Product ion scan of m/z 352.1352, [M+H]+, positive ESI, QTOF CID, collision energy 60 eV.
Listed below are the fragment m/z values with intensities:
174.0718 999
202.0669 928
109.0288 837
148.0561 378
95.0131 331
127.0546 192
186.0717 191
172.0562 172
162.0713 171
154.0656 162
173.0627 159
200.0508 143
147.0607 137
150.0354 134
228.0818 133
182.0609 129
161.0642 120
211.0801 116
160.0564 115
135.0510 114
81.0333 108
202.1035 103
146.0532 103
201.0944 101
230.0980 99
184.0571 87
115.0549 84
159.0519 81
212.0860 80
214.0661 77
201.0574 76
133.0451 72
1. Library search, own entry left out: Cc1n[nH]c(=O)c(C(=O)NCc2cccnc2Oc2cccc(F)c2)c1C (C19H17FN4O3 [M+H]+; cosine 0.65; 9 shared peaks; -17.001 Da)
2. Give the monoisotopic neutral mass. 351.1271
3. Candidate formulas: C21H18FNO3 (+2.4 ppm), C19H15F2N5 (-4.6 ppm), C15H27Cl2N3S (-6.7 ppm); 72 CHNOPSFCl formulas within 10 ppm
4. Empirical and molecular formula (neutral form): C21H18FNO3
5. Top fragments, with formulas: 202.0669 C12H9FNO+, 186.0717 C12H9FN+, 174.0718 C11H9FN+, 172.0562 C11H7FN+, 148.0561 C9H7FN+, 127.0546 C10H7+, 109.0288 C6H5O2+, 95.0131 C5H3O2+
6. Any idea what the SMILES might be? O=C(c1occc1COc1ccccc1)N1CCCc2ccc(F)cc21
